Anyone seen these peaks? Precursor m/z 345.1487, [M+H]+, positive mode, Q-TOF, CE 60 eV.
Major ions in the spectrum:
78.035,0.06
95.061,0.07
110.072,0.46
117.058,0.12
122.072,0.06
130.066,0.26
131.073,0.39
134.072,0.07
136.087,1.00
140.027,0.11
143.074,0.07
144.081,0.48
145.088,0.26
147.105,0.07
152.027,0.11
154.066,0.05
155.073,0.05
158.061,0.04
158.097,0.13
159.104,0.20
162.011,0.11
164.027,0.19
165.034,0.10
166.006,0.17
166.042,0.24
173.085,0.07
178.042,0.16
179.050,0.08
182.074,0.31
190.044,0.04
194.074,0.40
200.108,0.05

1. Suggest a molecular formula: C18H21ClN4O
2. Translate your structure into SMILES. Cc1nc2n(n1)CC(C(=O)N1CC(C)(C)c3ccc(Cl)cc31)CC2
